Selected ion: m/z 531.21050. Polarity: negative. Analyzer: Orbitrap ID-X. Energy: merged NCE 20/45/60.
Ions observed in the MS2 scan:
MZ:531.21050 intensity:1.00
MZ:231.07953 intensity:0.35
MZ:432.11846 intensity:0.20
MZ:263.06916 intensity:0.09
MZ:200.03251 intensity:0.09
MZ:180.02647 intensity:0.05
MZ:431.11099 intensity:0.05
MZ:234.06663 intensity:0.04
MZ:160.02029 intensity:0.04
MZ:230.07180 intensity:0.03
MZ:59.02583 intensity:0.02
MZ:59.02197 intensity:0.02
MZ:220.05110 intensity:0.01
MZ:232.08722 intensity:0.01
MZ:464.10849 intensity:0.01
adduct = [M-H]-
formula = C29H27F3N6O
smiles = Cc1ccc(C(=O)Nc2ccc(CN3CCN(C)CC3)c(C(F)(F)F)c2)cc1C#Cc1cnc2cccnn12
name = Ponatinib
